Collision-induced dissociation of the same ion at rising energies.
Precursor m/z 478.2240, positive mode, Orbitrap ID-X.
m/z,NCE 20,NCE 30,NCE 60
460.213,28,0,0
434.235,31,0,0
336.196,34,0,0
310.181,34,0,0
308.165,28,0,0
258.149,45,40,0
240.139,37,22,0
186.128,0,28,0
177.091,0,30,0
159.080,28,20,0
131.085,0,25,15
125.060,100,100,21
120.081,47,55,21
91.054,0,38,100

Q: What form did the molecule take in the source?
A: [M+H-H2O]+
Q: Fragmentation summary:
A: 460.213 C28H30NO5+, 434.235 C27H32NO4+, 186.128 C13H16N+, 120.081 C8H10N+, 91.054 C7H7+
Q: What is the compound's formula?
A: C28H33NO7
Q: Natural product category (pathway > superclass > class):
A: Alkaloids > Pseudoalkaloids
Q: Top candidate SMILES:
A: C1(C)(O)C=COC(=O)OC23C(=O)NC(Cc4ccccc4)C2C(C)C2(C)OC2C3C=CCC(C)C1=O
Q: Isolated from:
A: Mariannaea elegans, Aspergillus flavipes and 4 more
